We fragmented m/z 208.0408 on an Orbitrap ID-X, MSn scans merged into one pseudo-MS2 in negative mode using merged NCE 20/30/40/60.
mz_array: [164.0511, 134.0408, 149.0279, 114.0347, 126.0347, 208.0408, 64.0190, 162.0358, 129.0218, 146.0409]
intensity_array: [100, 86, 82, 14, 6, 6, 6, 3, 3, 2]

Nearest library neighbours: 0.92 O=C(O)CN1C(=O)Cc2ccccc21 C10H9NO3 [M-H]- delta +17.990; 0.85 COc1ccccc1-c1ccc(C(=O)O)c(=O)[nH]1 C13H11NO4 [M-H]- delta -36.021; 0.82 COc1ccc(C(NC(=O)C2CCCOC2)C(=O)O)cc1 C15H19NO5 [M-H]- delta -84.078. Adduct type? [M-H]-. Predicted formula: C10H8FNO3. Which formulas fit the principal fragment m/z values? 164.0511 C9H7FNO-, 149.0279 C8H4FNO-, 134.0408 C8H5FN-, 126.0347 C9H4N-, 114.0347 C8H4N-. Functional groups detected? carboxylic acid; lactam; benzene ring; aryl fluoride. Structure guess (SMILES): O=C(O)CN1C(=O)Cc2cc(F)ccc21.
